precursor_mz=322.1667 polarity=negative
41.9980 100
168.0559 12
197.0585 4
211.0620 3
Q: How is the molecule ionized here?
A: [M-H]-
Q: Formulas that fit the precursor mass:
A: C10H25N7O3S (+0.1 ppm), C18H29NS2 (-0.5 ppm), C18H21N5O (-2.0 ppm), C17H25NO5 (+2.2 ppm); 11 CHNOPSFCl formulas within 5 ppm
Q: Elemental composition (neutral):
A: C18H21N5O
Q: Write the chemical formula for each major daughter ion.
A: 211.0620 C11H7N4O-; 168.0559 C10H6N3-
Q: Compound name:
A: N-(CYCLOHEXYLMETHYL)-4-(5-METHYL-1,3,4-OXADIAZOL-2-YL)PHTHALAZIN-1-AMINE
Q: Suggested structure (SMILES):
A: Cc1nnc(-c2nnc(NCC3CCCCC3)c3ccccc23)o1
Q: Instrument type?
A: Orbitrap ID-X
Q: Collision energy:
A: NCE 60%
